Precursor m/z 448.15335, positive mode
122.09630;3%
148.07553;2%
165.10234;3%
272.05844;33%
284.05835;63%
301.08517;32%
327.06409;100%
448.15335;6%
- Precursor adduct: [M+H]+
- Provide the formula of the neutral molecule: C24H22ClN5O2
- Best-matching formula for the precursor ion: C24H23ClN5O2+
- Can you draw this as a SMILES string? c1cc(CC)ccc1NC(=O)N1CCc2nc3cc(-c4ccccc4Cl)[nH]n3c(=O)c2C1
- Instrument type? Orbitrap ID-X
- Which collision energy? NCE 30%
